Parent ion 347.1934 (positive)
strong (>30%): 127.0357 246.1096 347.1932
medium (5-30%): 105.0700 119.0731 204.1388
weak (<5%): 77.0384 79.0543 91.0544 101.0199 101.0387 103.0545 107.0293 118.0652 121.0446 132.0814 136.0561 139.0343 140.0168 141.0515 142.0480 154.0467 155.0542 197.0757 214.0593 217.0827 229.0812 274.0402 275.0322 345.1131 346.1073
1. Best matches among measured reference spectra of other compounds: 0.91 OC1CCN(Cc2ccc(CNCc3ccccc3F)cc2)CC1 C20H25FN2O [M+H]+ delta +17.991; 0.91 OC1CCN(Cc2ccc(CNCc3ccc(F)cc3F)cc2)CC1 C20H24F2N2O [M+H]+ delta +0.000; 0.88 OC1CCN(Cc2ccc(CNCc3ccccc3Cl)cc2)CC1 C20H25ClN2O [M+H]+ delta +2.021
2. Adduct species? [M+H]+
3. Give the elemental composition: C20H24F2N2O
4. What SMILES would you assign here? OC1CCN(Cc2ccc(CNCc3cc(F)ccc3F)cc2)CC1
5. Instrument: Bruker timsTOF Pro 2
6. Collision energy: stepped 20/40/60 eV
7. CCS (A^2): 178.8
